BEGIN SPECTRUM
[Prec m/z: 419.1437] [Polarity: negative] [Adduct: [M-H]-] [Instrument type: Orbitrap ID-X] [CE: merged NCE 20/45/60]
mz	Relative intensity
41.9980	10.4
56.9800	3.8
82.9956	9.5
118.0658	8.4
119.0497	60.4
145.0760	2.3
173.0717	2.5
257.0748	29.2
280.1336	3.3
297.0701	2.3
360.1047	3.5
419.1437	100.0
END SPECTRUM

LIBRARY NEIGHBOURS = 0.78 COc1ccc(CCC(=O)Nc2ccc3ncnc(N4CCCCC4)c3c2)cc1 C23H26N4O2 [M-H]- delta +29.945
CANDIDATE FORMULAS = C24H24N2O3S (+0.5 ppm), C22H26F2N2S2 (+1.0 ppm), C11H20F4N8O5 (+4.0 ppm), C17H21FN8O2S (+4.2 ppm); 93 CHNOPSFCl formulas within 5 ppm
FORMULA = C24H24N2O3S
SMILES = COc1ccc(CCC(=O)Nc2ccc3c(c2)CN(C(=O)c2cccs2)CC3)cc1
